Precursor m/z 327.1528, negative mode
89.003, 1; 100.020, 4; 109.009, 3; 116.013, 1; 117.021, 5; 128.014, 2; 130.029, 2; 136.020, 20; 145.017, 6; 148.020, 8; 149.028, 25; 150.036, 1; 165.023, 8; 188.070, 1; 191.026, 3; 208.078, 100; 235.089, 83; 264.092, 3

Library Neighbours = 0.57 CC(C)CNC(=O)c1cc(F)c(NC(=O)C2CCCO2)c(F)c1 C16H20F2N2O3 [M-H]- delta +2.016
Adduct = [M-H]-
Candidate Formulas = C16H22F2N2O3 (+0.7 ppm), C21H25ClO (+2.1 ppm), C14H27F2O4P (-4.3 ppm), C16H25ClF4 (+6.0 ppm), C22H20N2O (+7.7 ppm); 42 CHNOPSFCl formulas within 10 ppm
Formula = C16H22F2N2O3
Precursor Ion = C16H21F2N2O3-
Fragments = 235.089 C12H12FN2O2-; 208.078 C11H11FNO2-; 191.026 C9H4FN2O2-; 165.023 C8H4FNO2-; 149.028 C8H4FNO-; 136.020 C7H3FNO-
Smiles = CC(C)CNC(=O)c1cc(F)c(NC(=O)COC(C)C)c(F)c1
Instrument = Bruker timsTOF Pro 2
Collision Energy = 40 eV
Ccs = 187.5
